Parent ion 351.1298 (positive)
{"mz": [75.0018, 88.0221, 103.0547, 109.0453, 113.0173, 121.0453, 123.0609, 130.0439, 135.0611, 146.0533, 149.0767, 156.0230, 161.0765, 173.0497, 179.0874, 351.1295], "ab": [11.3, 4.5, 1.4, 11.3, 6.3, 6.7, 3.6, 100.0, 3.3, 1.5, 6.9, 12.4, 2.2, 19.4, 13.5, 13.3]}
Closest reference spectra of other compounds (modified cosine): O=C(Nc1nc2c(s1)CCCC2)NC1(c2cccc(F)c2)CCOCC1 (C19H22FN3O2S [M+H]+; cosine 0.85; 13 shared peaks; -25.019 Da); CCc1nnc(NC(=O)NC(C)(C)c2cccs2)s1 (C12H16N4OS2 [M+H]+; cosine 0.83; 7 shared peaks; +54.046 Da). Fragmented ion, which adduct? [M+H]+. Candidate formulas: C13H20F2N4O3S (+0.3 ppm), C16H19FN4O2S (+3.6 ppm), C17H20FN2O3P (+8.5 ppm), C14H19N6O3P (-8.9 ppm); 90 CHNOPSFCl formulas within 10 ppm. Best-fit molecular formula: C16H19FN4O2S. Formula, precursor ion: C16H20FN4O2S+. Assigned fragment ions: 179.0874 C11H12FO+, 173.0497 C5H9N4OS+, 156.0230 C5H6N3OS+, 149.0767 C10H10F+, 123.0609 C8H8F+, 121.0453 C8H6F+, 113.0173 C4H5N2S+, 109.0453 C7H6F+. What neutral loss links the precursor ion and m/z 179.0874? C5H8N4OS. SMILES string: CCc1nnc(NC(=O)NC2(c3ccc(F)cc3)CCOCC2)s1. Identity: 3-(5-ethyl-1,3,4-thiadiazol-2-yl)-1-[4-(4-fluorophenyl)oxan-4-yl]urea. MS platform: Bruker timsTOF Pro 2. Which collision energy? 20/40/60 eV combined. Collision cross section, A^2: 183.6.
